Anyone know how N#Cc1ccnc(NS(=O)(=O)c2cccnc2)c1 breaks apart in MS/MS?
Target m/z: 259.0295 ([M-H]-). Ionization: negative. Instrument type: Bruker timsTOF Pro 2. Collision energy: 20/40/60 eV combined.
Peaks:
259.030 100
195.068 28
116.026 25
168.057 24
118.041 13
141.046 12
89.015 5
91.030 4
93.046 3
74.004 2
